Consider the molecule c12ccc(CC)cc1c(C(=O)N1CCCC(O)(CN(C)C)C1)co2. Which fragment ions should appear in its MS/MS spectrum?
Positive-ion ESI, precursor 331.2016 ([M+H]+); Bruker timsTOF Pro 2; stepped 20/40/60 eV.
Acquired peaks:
**big peaks** 173.061 [C11H9O2+]; 331.202 [C19H27N2O3+]
**mid-size peaks** 268.134 [C17H18NO2+]; 115.055 [C9H7+]; 130.042 [C9H6O+]
**small peaks** 158.037 [C10H6O2+]; 91.055 [C7H7+]; 117.070 [C9H9+]
